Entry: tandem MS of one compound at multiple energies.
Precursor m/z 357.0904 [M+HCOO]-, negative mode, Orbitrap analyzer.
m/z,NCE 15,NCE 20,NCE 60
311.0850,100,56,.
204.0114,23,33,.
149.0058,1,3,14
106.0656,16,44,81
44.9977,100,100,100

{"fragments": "311.0850 C17H15N2O2S-, 204.0114 C10H6NO2S-, 106.0656 C7H8N-", "formula": "C17H16N2O2S", "smiles": "Cc1ccccc1NC(=O)NCc1cc(-c2ccoc2)cs1"}
